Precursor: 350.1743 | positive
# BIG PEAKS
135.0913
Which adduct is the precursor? [M+H]+
State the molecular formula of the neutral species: C17H24ClN5O
Write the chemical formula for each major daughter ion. 135.0913 C8H11N2+
Report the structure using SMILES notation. Cn1cc(CNC2CC(Cn3cc(Cl)cn3)CC2O)c(C2CC2)n1
Which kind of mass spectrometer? Orbitrap ID-X
Which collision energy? NCE 20
